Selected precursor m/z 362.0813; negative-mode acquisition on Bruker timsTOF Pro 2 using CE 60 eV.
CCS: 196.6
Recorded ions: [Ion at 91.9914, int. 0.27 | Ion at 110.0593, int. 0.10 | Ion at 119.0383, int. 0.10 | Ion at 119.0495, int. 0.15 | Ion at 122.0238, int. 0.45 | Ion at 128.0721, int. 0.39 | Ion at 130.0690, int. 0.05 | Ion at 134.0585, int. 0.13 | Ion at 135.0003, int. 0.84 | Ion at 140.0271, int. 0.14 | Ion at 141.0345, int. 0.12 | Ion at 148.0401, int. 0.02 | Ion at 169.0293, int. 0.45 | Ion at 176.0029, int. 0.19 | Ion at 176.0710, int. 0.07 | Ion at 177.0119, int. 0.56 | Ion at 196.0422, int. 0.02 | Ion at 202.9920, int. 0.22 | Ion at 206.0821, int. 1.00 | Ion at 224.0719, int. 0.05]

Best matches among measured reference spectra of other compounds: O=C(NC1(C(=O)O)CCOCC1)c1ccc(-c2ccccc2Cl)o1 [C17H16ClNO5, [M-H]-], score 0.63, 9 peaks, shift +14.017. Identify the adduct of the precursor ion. [M-H]-. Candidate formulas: C11H18ClN7O3S (+1.5 ppm), C15H15FN5O3P (-3.0 ppm), C18H18ClNO5 (+3.4 ppm), C12H27ClNO3PS2 (+7.5 ppm), C14H20ClFN3O3P (-8.0 ppm); 110 CHNOPSFCl formulas within 10 ppm. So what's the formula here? C18H18ClNO5. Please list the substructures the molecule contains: carboxylic acid; amide; benzene ring; furan; aryl chloride. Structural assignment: c1cccc(Cl)c1-c1ccc(C(=O)N(CC(=O)O)C2CCOCC2)o1.
